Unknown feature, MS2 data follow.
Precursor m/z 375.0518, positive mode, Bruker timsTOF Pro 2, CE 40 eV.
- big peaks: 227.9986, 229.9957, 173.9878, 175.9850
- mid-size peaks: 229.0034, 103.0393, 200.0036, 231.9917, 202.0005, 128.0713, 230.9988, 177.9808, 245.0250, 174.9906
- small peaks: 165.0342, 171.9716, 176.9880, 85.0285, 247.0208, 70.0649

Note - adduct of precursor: [M+H]+
Mass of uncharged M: 374.0436
Determine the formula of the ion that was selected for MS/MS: C15H17Cl2N2O5+
Determine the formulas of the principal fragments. 245.0250 C10H11Cl2N2O+, 227.9986 C10H8Cl2NO+, 200.0036 C9H8Cl2N+, 173.9878 C7H6Cl2N+, 171.9716 C7H4Cl2N+, 128.0713 C6H10NO2+, 103.0393 C4H7O3+, 85.0285 C4H5O2+
Assign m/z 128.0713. C6H10NO2+
Neutral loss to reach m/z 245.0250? C5H6O4
What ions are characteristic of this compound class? 70.0649 = pyrrolinium (proline/pyrrolidine immonium)
Determine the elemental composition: C15H16Cl2N2O5
Unsaturation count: 8
Predicted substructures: carboxylic acid; amide; lactam; methoxy; benzene ring; aryl chloride
Name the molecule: 2-{[1-(3,4-dichlorophenyl)-2-oxopyrrolidin-3-yl]carbamoyl}-2-methoxy-2-methylacetic acid
Structure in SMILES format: C(=O)(O)C(C)(OC)C(=O)NC1CCN(c2ccc(Cl)c(Cl)c2)C1=O
